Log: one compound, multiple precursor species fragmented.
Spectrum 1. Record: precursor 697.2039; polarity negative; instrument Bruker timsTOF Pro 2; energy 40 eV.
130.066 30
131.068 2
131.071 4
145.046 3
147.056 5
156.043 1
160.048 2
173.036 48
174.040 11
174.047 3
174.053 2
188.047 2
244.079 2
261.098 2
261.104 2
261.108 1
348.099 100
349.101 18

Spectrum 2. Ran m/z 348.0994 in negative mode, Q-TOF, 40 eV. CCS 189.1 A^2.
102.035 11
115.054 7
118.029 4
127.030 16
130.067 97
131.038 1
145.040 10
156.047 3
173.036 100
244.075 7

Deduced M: 349.1056 from 697.2039 as [2M-H]-, 349.1067 from 348.0994 as [M-H]-.
Elemental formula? C19H15N3O4
Write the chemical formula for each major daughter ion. from the [2M-H]- precursor, 348.099 C19H14N3O4-, 173.036 C9H5N2O2-, 147.056 C8H7N2O-, 130.066 C9H8N-
Structure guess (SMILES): O=C(NC1(C(=O)O)Cc2ccccc2C1)c1n[nH]c(=O)c2ccccc12
